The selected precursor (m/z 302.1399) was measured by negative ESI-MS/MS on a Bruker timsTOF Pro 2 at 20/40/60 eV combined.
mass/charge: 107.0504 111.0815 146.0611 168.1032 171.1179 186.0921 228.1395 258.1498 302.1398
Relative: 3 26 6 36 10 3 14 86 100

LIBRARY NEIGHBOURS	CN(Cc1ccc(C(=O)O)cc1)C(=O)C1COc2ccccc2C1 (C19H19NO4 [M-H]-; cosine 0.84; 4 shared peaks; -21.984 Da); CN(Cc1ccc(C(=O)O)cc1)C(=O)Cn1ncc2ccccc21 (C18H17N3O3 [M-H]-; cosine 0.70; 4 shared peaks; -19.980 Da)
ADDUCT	[M-H]-
NEUTRAL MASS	303.1471
CANDIDATE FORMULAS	C17H21NO4 (+0.4 ppm), C9H23ClFN5O3 (-0.6 ppm), C11H23F2NO6 (-7.1 ppm); 23 CHNOPSFCl formulas within 10 ppm
FORMULA	C17H21NO4
FRAGMENTS	258.1498 C16H20NO2-; 228.1395 C15H18NO-; 168.1032 C9H14NO2-; 146.0611 C9H8NO-; 111.0815 C7H11O-; 107.0504 C7H7O-
GROUPS	carboxylic acid, amide, benzene ring
SMILES	C=C(C)C1OCCC1C(=O)N(C)Cc1ccc(C(=O)O)cc1
